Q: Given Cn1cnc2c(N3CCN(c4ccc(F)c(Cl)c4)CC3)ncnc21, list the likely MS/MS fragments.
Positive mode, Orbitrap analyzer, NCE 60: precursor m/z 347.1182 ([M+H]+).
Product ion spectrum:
msms = [(202.109, 6), (176.093, 100), (172.032, 5), (156.001, 4), (150.077, 2), (149.082, 16), (136.055, 5), (135.066, 11), (133.051, 7), (108.055, 4), (44.049, 10)]
